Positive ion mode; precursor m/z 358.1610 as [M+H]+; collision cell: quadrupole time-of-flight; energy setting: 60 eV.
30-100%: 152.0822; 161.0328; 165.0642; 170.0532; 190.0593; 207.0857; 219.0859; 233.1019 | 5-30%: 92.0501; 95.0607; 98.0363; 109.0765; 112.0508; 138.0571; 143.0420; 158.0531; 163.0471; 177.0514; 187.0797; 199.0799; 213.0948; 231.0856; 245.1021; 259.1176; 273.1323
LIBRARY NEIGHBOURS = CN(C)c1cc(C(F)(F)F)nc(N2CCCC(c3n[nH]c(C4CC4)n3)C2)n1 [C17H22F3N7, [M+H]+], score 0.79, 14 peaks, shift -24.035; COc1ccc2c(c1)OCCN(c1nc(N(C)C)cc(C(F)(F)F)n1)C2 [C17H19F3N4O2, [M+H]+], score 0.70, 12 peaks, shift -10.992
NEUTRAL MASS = 357.1525
FORMULA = C14H18F3N7O
FRAGMENTS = 259.1176 C11H14F3N4+; 245.1021 C10H12F3N4+; 233.1019 C9H12F3N4+; 219.0859 C8H10F3N4+; 207.0857 C7H10F3N4+; 190.0593 C7H7F3N3+; 161.0328 C6H4F3N2+; 152.0822 C7H10N3O+
SMILES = CN(C)c1cc(C(F)(F)F)nc(N2CCCC(c3nc(=O)[nH][nH]3)C2)n1
